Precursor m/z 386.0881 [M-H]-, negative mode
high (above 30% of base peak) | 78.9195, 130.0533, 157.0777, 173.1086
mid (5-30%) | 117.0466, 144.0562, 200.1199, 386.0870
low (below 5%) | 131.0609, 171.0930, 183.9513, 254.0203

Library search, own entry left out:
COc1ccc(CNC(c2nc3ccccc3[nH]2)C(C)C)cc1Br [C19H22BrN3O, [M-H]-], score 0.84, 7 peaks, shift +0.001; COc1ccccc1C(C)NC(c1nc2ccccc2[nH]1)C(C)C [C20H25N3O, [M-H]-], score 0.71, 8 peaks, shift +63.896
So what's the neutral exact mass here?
387.0946
Best-fit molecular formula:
C19H22BrN3O
Translate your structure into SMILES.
COc1ccc(Br)cc1CNC(c1nc2ccccc2[nH]1)C(C)C
Which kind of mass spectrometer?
Bruker timsTOF Pro 2
Which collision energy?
40 eV
Collision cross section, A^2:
185.1
